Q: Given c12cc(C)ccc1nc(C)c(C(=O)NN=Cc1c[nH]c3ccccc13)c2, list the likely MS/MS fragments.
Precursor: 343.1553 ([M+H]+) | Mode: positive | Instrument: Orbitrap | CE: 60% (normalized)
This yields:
strong (>30%): 156.081 [C11H10N+] 157.088 [C11H11N+] 158.096 [C11H12N+] 171.092 [C11H11N2+] 199.087 [C12H11N2O+]
medium (5-30%): 129.070 130.065 [C9H8N+] 143.073 [C10H9N+] 144.081 [C10H10N+] 183.092 [C12H11N2+] 184.076 [C12H10NO+]
weak (<5%): 118.065 [C8H8N+] 142.065 [C10H8N+] 145.076 [C9H9N2+] 155.060 [C10H7N2+] 172.099 [C11H12N2+] 189.078 201.102 [C12H13N2O+]
